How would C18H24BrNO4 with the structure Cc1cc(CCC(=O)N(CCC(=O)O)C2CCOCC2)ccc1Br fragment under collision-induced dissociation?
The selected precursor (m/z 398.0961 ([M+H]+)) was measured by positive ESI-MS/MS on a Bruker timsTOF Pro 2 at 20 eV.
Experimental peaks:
Dominant: m/z 174.1133 [C8H16NO3+]
Intermediate: m/z 114.0920 [C6H12NO+], 196.9969 [C9H10Br+], 296.0286 [C13H15BrNO2+], 314.0396 [C13H17BrNO3+], 380.0866 [C18H23BrNO3+], 398.0974 [C18H25BrNO4+]
Minor: m/z 90.0560 [C3H8NO2+]
